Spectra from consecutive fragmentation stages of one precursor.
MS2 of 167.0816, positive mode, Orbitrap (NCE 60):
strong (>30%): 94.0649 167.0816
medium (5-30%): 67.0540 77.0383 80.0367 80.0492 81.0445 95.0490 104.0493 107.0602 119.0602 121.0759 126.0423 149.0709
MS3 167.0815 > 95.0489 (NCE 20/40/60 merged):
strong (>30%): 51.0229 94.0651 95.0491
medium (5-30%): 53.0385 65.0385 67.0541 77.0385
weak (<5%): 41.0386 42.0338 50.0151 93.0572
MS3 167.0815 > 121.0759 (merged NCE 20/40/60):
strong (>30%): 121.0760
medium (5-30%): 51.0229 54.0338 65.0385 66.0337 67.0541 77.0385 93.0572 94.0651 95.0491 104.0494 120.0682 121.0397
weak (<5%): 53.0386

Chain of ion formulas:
C8H11N2O2+ -(CH2O2)-> C7H9N2+
{"adduct": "[M+H]+", "formula": "C8H10N2O2", "smiles": "O=C(O)c1ncn2c1CCCC2"}
